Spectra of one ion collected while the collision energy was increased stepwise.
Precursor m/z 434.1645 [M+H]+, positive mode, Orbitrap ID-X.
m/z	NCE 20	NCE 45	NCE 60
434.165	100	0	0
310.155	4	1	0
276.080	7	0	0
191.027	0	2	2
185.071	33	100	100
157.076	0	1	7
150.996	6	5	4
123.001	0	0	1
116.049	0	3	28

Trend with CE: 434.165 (C23H24N5O2S+) dominant early, 185.071 (C11H9N2O+) dominant late.
Top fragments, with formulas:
185.071 C11H9N2O+
Top-ranked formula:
C23H23N5O2S
Any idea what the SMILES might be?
Cn1nc(-c2ccccc2)cc1C(=O)N1CCCC(Cc2nc(-c3ccsc3)no2)C1
